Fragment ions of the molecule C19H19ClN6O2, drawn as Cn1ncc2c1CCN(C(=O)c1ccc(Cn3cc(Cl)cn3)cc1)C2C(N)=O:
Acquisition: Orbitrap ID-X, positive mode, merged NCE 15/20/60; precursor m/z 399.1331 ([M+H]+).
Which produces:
ms2 <- data.frame(mz = c(89.039, 91.054, 95.049, 105.033, 112.990, 118.041, 131.001, 155.060, 156.068, 158.996, 164.026, 183.055, 191.037, 219.032, 354.111, 382.107),
  intensity = c(9, 4, 5, 46, 2, 3, 18, 11, 6, 8, 4, 5, 93, 54, 100, 6),
  ion = c("C7H5+", "C7H7+", NA, "C7H5O+", "C4H2ClN2+", NA, NA, "C10H7N2+", "C10H8N2+", NA, NA, "C11H7N2O+", "C10H8ClN2+", "C11H8ClN2O+", "C18H17ClN5O+", "C19H17ClN5O2+"))
